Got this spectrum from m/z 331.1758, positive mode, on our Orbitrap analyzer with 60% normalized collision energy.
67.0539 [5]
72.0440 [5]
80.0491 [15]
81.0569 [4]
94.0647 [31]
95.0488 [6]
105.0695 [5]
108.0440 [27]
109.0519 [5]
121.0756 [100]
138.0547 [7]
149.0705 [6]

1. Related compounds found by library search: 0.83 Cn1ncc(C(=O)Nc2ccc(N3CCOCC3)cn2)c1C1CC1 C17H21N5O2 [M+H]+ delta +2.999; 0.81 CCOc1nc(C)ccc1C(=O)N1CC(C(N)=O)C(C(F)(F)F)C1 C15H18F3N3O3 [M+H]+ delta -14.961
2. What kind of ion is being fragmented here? [M+H]+
3. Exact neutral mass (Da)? 330.1692
4. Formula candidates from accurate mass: C9H26N6O5S (0.0 ppm), C17H22N4O3 (-2.0 ppm), C12H25F3N4OS (-4.8 ppm); 22 CHNOPSFCl formulas within 5 ppm
5. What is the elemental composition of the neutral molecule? C17H22N4O3
6. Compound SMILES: CCOc1ccc(NC(=O)NC2CCc3[nH]ncc3C2)cc1OC
